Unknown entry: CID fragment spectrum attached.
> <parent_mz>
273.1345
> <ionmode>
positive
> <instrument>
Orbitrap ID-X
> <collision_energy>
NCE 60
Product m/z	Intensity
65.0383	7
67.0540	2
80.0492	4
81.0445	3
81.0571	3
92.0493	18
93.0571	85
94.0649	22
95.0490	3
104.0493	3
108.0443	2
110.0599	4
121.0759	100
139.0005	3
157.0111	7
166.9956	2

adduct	[M+H]+
formula	C14H16N4O2
groups	amide; pyridine; pyrazole
smiles	O=C(NOCc1cccnc1)C1CCCc2cn[nH]c21
